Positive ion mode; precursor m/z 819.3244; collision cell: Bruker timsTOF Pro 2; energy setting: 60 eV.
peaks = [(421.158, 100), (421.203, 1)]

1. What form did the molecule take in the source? [2M+Na]+
2. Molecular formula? C17H21F3N6O2
